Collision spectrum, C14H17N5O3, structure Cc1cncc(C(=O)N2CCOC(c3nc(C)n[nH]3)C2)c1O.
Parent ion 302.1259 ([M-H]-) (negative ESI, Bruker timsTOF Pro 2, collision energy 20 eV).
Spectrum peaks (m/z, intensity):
#peak_mz	RelativeIntensity
108.0456	52
152.0354	999
167.0939	203
302.1257	888
